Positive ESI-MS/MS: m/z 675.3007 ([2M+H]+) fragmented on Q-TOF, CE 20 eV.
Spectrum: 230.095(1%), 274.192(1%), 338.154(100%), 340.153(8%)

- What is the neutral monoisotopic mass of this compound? 337.1460
- What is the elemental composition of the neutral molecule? C16H23N3O3S
- Functional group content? amide; secondary amine; sulfonamide; benzene ring; piperazine; pyrrolidine
- SMILES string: S(=O)(=O)(Cc1ccccc1)N1CCCC1C(=O)N1CCNCC1
- Library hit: 1-(1-phenylmethanesulfonylpyrrolidine-2-carbonyl)piperazine
